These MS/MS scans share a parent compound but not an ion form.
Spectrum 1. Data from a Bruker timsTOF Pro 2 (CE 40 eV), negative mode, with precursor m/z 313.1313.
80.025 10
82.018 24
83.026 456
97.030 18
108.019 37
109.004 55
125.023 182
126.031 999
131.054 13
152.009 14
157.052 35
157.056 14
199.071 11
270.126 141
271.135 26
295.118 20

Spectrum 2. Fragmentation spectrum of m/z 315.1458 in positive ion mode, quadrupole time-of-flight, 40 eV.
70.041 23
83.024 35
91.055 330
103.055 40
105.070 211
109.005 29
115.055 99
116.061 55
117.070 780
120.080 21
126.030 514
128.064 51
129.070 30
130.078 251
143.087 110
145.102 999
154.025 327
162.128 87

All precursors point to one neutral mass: 314.1386 from 313.1313 as [M-H]-; 314.1385 from 315.1458 as [M+H]+.
{"formula": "C16H18N4O3", "fragments": "from the [M+H]+ precursor, 154.025 C5H4N3O3+; 145.102 C11H13+; 126.030 C4H4N3O2+; 117.070 C9H9+; 91.055 C7H7+", "smiles": "CCC1c2ccccc2CCN1C(=O)c1[nH]c(=O)[nH]c(=O)c1N"}
